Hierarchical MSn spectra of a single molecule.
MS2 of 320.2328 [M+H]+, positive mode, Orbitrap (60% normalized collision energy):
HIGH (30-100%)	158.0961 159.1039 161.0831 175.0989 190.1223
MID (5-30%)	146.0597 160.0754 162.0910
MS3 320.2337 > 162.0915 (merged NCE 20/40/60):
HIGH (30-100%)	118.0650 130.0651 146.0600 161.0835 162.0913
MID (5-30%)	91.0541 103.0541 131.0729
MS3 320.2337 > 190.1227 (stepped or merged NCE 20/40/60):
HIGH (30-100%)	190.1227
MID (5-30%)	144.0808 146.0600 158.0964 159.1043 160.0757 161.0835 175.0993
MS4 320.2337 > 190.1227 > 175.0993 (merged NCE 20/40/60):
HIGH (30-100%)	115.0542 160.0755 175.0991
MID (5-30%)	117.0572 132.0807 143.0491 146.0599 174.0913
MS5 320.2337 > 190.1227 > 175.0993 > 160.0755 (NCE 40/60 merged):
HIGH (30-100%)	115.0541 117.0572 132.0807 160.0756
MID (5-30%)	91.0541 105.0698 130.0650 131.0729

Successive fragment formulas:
C18H30N3O2+ -(C8H18N2O)-> C10H12NO+
C18H30N3O2+ -(C6H14N2O)-> C12H16NO+ -(CH3)-> C11H13NO+ -(CH3)-> C10H10NO+
formula: C18H29N3O2
smiles: C1CN(C2CCCc3c(ccc(N)c3OC)C2)CCN1CCO
